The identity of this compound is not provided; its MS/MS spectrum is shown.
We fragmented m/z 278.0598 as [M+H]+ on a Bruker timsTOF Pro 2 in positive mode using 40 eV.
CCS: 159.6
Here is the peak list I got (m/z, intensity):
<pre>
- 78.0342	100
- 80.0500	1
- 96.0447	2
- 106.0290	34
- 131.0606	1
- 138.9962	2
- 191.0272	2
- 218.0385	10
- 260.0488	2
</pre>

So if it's [M+H]+, the molecule itself is 278.0598 - 1.0073 = 277.0525 Da.
Mass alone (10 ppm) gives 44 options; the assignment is C12H11N3O3S, error +1.5 ppm, RDBE 9.
Fragment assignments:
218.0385 C10H8N3OS+, loss of C2H4O2
106.0290 C6H4NO+, loss of C6H8N2O2S
78.0342 C5H4N+, loss of C7H8N2O3S
Interpreted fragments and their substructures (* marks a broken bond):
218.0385 *Cc1csc(NC(=O)c2ccccn2)n1
106.0290 *C(=O)c1ccccn1
78.0342 *c1ccccn1
Record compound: methyl 2-[2-(pyridine-2-amido)-1,3-thiazol-4-yl]acetate [C12H11N3O3S] O(C)C(=O)Cc1csc(NC(=O)c2ccccn2)n1
